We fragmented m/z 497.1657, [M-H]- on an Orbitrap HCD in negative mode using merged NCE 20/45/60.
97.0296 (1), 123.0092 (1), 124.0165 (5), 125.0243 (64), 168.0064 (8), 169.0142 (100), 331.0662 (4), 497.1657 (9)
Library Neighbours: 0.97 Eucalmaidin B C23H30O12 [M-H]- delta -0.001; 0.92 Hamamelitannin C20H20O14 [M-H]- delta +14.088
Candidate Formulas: C20H25ClF6N6 (-0.7 ppm), C23H30O12 (-1.5 ppm), C19H34N2O9S2 (+4.8 ppm); 196 CHNOPSFCl formulas within 5 ppm
Formula: C23H30O12
Fragments: 169.0142 C7H5O5-; 168.0064 C7H4O5-; 125.0243 C6H5O3-
Class: Phenylpropanoids and polyketides > Tannins > Hydrolyzable tannins
Np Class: Shikimates and Phenylpropanoids / Phenolic acids (C6-C1)
Smiles: CC(C)(O)C1CC=C(C(=O)OCC2OC(Oc3cc(C(=O)O)cc(O)c3O)C(O)C(O)C2O)CC1
Name: cypellocarpin A
Main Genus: Eucalyptus
